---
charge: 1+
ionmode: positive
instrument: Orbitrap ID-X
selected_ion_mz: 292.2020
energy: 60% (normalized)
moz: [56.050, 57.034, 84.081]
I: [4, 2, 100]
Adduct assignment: [M+H]+
Which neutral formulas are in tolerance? C16H25N3O2 (+0.2 ppm), C9H25N9S (-2.2 ppm), C11H26ClN7 (+3.1 ppm), C13H26FN3O3 (-3.8 ppm)
What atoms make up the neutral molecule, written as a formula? C16H25N3O2
Assigned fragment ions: 84.081 C5H10N+, 56.050 C3H6N+
Any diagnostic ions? 84.081 = tetrahydropyridinium (piperidine type)
Annotated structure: CCC(=O)N1CCCCC1c1nc(C2CCCCC2)no1
Structure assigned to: 1-[2-(3-cyclohexyl-1,2,4-oxadiazol-5-yl)piperidin-1-yl]propan-1-one
